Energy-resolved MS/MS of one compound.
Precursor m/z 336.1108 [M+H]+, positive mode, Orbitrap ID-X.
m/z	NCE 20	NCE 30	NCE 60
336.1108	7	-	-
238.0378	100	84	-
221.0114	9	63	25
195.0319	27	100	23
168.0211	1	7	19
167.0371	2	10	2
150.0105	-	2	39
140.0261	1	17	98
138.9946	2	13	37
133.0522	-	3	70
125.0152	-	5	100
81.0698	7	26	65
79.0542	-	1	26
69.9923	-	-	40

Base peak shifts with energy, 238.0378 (C10H9ClN3O2+) first, then 125.0152 (C7H6Cl+) at the top of the ramp.
fragments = 238.0378 C10H9ClN3O2+; 221.0114 C10H6ClN2O2+; 195.0319 C9H8ClN2O+; 150.0105 C8H5ClN+; 125.0152 C7H6Cl+; 81.0698 C6H9+; 79.0542 C6H7+
formula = C16H18ClN3O3
smiles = C1CC(O)CCC1NC(=O)Nc1cc(-c2cccc(Cl)c2)on1
